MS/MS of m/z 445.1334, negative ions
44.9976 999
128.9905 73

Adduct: [M+HCOO]-
Formula: C22H22ClFN2O2
Precursor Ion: C23H23ClFN2O4-
Groups: amide; benzene ring; aryl fluoride; aryl chloride
Smiles: O=C(NCc1ccc2c(c1)CCCN2C(=O)C1CCC1)c1cc(F)ccc1Cl
Name: 2-CHLORO-N-[(1-CYCLOBUTANECARBONYL-1,2,3,4-TETRAHYDROQUINOLIN-6-YL)METHYL]-5-FLUOROBENZAMIDE
Instrument: Orbitrap ID-X
Collision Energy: 60% (normalized)
